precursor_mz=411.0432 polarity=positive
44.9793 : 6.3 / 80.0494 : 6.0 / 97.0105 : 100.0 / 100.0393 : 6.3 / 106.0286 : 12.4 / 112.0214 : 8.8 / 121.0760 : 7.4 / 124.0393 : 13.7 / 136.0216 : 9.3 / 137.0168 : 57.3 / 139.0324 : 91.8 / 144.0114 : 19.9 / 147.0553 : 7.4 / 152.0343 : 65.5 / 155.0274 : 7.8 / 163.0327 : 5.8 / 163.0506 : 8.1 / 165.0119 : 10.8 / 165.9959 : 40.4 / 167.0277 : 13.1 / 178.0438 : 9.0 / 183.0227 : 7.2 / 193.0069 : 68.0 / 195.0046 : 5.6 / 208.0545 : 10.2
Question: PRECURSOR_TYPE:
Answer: [M+H]+
Question: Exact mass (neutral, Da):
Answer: 410.0355
Question: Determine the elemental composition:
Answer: C15H14N4O6S2
Question: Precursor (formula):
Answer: C15H15N4O6S2+
Question: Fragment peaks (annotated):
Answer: 193.0069 C8H5N2O2S+; 152.0343 C7H6NO3+; 139.0324 C6H7N2S+
Question: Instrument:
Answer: Orbitrap ID-X
Question: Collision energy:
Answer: NCE 60
